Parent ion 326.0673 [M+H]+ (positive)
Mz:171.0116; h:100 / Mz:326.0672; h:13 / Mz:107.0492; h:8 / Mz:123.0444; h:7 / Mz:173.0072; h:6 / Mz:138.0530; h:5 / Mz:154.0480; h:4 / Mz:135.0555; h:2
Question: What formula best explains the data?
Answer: C12H14F3NO4S
Question: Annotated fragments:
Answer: 171.0116 C7H7O3S+, 154.0480 C5H7F3NO+, 138.0530 C5H7F3N+, 107.0492 C7H7O+
Question: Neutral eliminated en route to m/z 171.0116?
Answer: C5H8F3NO
Question: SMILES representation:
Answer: COc1ccc(S(=O)(=O)N2CCC(O)(C(F)(F)F)C2)cc1
Question: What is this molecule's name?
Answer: 1-(4-methoxybenzenesulfonyl)-3-(trifluoromethyl)pyrrolidin-3-ol
Question: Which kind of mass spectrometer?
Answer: Bruker timsTOF Pro 2
Question: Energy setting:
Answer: 20 eV
Question: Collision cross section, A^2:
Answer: 162.8
